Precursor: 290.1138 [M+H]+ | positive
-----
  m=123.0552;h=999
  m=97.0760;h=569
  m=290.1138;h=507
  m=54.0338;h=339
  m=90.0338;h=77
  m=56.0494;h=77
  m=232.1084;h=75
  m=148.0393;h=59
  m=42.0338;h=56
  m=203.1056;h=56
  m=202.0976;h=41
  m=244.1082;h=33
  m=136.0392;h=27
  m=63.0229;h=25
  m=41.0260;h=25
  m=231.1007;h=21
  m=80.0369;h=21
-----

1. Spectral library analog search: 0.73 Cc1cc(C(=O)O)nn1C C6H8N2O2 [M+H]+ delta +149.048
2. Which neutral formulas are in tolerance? C14H15N3O4 (+0.9 ppm), C7H12F5N7 (-3.2 ppm), C12H20NO5P (-4.8 ppm); 17 CHNOPSFCl formulas within 5 ppm
3. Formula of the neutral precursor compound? C14H15N3O4
4. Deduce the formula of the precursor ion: C14H16N3O4+
5. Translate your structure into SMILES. Cc1cc(C(=O)Nc2cccc(OCC(=O)O)c2)n(C)n1
6. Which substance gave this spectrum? 2-[3-(1,3-dimethyl-1H-pyrazole-5-amido)phenoxy]acetic acid
7. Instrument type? Orbitrap ID-X, MSn scans merged into one pseudo-MS2
8. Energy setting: NCE 20/30/40/60 merged
